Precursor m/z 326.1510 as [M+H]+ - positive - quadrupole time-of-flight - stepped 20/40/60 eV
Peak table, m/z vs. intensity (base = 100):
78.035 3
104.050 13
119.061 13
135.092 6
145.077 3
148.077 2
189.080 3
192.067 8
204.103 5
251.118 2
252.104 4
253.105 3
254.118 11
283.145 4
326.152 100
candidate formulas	C12H25Cl2N5O (+0.3 ppm), C18H19N3O3 (+3.3 ppm), C9H24N7O2PS (-3.9 ppm); 37 CHNOPSFCl formulas within 10 ppm
formula	C18H19N3O3
fragments	254.118 C16H16NO2+; 119.061 C7H7N2+; 104.050 C7H6N+
groups	methoxy; urea; benzene ring; pyridine
smiles	c1cncc(C23CC(NC(=O)N2C)c2cc(OC)c(C)cc2O3)c1
